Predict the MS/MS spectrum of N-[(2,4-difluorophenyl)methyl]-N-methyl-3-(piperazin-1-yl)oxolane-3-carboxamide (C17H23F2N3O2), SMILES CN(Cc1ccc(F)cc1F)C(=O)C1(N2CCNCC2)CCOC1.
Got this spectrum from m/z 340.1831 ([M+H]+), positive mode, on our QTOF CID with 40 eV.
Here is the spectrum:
> 30 %: [155.1189 [C8H15N2O+]]
5–30 %: [84.0687 [C4H8N2+] 99.0922 [C5H11N2+]]
≤ 5 %: [127.0868 [C6H11N2O+]]
Collision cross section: 175.3
